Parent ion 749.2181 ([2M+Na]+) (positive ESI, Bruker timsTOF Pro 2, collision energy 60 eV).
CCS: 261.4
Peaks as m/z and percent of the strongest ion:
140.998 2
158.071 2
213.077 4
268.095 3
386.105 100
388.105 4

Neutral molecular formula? C18H21NO5S
MS2 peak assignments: 268.095 C14H15NNaO3+
What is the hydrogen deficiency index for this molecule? 9
Which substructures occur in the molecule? amide; sulfone; benzene ring; furan
Suggested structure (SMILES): CCOc1ccccc1C(=O)N(Cc1ccco1)C1CCS(=O)(=O)C1
Name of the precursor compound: N-(1,1-dioxo-1lambda6-thiolan-3-yl)-2-ethoxy-N-[(furan-2-yl)methyl]benzamide
